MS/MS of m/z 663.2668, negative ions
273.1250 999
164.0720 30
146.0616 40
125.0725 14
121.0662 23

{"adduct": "[2M-H]-", "formula": "C17H20N2O5", "smiles": "Cc1cc(C(=O)NCc2c(C)noc2C)cc(C)c1OCC(=O)O", "instrument": "Bruker timsTOF Pro 2", "collision_energy": "60 eV", "ccs": "243.1"}
